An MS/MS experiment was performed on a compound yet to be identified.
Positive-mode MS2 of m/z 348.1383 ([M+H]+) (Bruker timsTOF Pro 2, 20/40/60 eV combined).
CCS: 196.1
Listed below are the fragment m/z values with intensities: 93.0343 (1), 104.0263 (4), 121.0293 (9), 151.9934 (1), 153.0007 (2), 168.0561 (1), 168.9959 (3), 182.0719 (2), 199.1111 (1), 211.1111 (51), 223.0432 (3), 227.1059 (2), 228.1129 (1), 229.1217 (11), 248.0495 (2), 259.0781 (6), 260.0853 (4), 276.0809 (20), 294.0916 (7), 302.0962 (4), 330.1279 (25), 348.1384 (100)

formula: C17H21N3O3S
smiles: CCCc1cc(NC(=O)c2ccc(S(=O)(=O)C3CCC3)cc2)n[nH]1
